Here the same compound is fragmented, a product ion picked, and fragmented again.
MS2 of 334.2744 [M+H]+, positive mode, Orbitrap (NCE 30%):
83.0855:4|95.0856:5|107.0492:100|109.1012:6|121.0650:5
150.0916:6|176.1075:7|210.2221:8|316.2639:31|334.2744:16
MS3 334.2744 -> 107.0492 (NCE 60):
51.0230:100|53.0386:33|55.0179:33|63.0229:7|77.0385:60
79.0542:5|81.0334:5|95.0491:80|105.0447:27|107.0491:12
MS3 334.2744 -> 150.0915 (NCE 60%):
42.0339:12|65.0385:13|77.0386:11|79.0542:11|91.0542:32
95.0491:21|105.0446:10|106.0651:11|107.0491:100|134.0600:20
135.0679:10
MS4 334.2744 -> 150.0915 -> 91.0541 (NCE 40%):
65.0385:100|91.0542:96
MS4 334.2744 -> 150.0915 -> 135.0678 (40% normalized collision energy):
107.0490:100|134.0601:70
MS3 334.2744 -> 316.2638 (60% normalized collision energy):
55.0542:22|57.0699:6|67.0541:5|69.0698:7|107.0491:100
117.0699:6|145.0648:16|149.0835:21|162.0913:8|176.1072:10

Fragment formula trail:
C21H36NO2+ -(C14H29NO)-> C7H7O+
C21H36NO2+ -(C12H24O)-> C9H12NO+ -(C2H5NO)-> C7H7+
C21H36NO2+ -(C12H24O)-> C9H12NO+ -(CH3)-> C8H9NO+
C21H36NO2+ -(H2O)-> C21H34NO+
Question: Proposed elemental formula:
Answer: C21H35NO2
Question: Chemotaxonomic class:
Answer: Benzenoids > Benzene and substituted derivatives > Phenethylamines
Question: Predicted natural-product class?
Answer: Alkaloids > Peptide alkaloids
Question: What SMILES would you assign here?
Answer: CCC(C)CC(C)C=CCCC(O)C(Cc1ccc(O)cc1)NC
Question: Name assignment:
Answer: 4-[(E)-3-Hydroxy-8,10-dimethyl-2-(methylamino)dodec-6-enyl]phenol
